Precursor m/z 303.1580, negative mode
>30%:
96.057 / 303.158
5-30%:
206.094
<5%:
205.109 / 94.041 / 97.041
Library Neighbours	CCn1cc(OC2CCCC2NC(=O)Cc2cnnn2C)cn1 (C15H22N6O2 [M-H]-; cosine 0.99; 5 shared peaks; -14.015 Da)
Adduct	[M-H]-
Formula	C14H20N6O2
Fragments	206.094 C10H12N3O2-; 96.057 C4H6N3-
Smiles	Cn1cc(OC2CCCC2NC(=O)Cc2cnnn2C)cn1
Instrument	Bruker timsTOF Pro 2
Collision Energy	20 eV
Ccs	170.0
